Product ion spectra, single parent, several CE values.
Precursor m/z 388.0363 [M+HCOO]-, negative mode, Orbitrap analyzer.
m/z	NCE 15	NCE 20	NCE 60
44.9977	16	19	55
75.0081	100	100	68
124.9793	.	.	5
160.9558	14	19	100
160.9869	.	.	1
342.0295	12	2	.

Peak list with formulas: 342.0295 C15H14Cl2NO4-
Which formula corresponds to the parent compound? C15H15Cl2NO4
Top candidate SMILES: Cc1ccc(C(O)CNC(=O)COc2ccc(Cl)cc2Cl)o1
